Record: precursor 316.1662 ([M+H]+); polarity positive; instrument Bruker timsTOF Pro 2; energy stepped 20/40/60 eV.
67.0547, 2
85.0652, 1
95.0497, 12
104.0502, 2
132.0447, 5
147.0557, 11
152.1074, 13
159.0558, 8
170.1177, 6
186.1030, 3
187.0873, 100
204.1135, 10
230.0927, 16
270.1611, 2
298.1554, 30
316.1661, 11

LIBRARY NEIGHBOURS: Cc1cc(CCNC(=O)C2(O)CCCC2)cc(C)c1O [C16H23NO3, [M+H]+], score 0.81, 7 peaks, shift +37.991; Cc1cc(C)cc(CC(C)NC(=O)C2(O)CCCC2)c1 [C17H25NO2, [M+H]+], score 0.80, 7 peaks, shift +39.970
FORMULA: C17H21N3O3
NEUTRAL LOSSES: H2O (water) to 298.1554
SMILES: CC(Cn1ncc2ccccc2c1=O)NC(=O)C1(O)CCCC1
